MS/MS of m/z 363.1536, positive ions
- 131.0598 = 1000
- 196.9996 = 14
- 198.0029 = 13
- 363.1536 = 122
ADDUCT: [M+H]+
FORMULA: C17H17F3N6
FRAGMENTS: 131.0598 C8H7N2+
GROUPS: tertiary amine, pyridine, piperazine, imidazole, pyrimidine, trifluoromethyl
SMILES: n1c(CN2CCN(c3cc(C(F)(F)F)ncn3)CC2)cn2ccccc12
INSTRUMENT: Orbitrap ID-X
COLLISION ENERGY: 30% (normalized)
